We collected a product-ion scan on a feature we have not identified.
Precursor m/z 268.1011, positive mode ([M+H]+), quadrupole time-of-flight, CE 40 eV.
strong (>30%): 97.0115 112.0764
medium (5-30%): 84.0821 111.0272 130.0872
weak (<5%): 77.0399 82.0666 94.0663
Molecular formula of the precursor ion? C13H18NO3S+
Main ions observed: 130.0872 C6H12NO2+, 112.0764 C6H10NO+, 111.0272 C6H7S+, 97.0115 C5H5S+, 84.0821 C5H10N+
How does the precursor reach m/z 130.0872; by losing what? C7H6OS
Candidate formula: C13H17NO3S
Unsaturation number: 6
Inferred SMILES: O=C(O)C1CCN(C(=O)CCc2cccs2)CC1
Name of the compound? 1-[3-(thiophen-2-yl)propanoyl]piperidine-4-carboxylic acid
